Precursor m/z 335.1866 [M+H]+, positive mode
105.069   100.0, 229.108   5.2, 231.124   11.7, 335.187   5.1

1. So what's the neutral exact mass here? 334.1794
2. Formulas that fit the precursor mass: C20H22N4O (-0.1 ppm), C12H24ClFN8 (-1.0 ppm), C17H31FOS2 (-2.1 ppm); 16 CHNOPSFCl formulas within 5 ppm
3. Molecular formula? C20H22N4O
4. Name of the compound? N-[(4-METHYLPHENYL)METHYL]-4-(MORPHOLIN-4-YL)PHTHALAZIN-1-AMINE
5. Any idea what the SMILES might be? C1COCCN1c1nnc(NCc2ccc(C)cc2)c2ccccc12
6. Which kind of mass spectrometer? Orbitrap ID-X
7. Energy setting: NCE 45%
